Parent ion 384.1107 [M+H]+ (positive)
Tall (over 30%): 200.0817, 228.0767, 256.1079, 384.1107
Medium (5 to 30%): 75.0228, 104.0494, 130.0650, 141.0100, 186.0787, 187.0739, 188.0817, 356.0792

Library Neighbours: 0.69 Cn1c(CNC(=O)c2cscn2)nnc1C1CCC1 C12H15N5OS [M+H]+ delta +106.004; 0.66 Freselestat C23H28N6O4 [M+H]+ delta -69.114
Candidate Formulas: C20H18ClN3O3 (-0.6 ppm), C8H18ClF4N9S (+1.0 ppm), C12H21F4NO6S (+2.2 ppm); 67 CHNOPSFCl formulas within 5 ppm
Formula: C20H18ClN3O3
Precursor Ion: C20H19ClN3O3+
Fragments: 256.1079 C14H14N3O2+; 228.0767 C12H10N3O2+; 200.0817 C11H10N3O+
Rdbe: 13
Smiles: CCOc1ccc(-c2cccc(NC(=O)COc3ccc(Cl)cc3)c2)nn1
Instrument: Orbitrap ID-X, MSn scans merged into one pseudo-MS2
Collision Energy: NCE 20/40/45/60 merged
